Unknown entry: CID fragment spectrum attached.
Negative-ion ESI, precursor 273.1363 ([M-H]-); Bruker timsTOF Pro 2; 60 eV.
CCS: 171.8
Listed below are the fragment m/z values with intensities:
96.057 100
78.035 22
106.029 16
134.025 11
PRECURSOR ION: C14H17N4O2-
FORMULA: C14H18N4O2
GROUPS: amide; methoxy; benzene ring
SMILES: COc1ccc(NC(=O)CCn2nc(C)nc2C)cc1
